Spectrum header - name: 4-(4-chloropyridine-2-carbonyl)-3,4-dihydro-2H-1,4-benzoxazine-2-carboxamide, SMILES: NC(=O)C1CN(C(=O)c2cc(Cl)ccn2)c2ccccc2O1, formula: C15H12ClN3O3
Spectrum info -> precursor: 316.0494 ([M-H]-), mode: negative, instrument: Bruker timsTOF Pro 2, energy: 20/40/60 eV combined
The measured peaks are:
intense (30-100%): 316.0491 [C15H11ClN3O3-]
moderate (5-30%): 108.0431, 108.0463 [C6H6NO-], 116.0500 [C8H6N-], 118.0285, 134.0595, 147.0541, 155.9869
faint (0-5%): 273.0459 [C14H10ClN2O2-]
